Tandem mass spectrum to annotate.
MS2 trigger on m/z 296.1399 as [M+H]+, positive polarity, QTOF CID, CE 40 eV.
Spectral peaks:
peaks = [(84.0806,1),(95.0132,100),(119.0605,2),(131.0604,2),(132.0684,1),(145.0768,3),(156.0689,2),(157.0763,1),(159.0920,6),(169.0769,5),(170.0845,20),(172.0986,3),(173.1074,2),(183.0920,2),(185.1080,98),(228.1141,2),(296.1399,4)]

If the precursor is [M+H]+, then M = 296.1399 - 1.0073 = 295.1326 Da.
We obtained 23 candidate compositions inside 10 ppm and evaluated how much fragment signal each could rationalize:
C8H19FN7O2P +1.5 ppm, 98%
C17H17N3O2 +1.9 ppm, 99%
C14H18FN3O3 -2.0 ppm, 95%
C14H21N3O2S -9.6 ppm, 95%
Candidate C17H17N3O2 preferred (+1.9 ppm, RDBE 11); candidates such as C8H19FN7O2P achieve the same coverage only with more heteroatom kinds.
Main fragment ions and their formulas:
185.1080 C12H13N2+, loss of C5H5NO2
172.0986 C11H12N2+, loss of C6H6NO2
170.0845 C11H10N2+, loss of C6H8NO2
169.0769 C11H9N2+, loss of C6H9NO2
159.0920 C10H11N2+, loss of C7H7NO2
145.0768 C9H9N2+, loss of C8H9NO2
95.0132 C5H3O2+, loss of C12H15N3
Annotated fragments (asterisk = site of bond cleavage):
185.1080 *CCCC(C*)c1nc2ccccc2[nH]1
95.0132 *C(=O)c1ccoc1
The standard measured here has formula C17H17N3O2 and structure O=C(c1ccoc1)N1CCCC(c2nc3ccccc3[nH]2)C1.
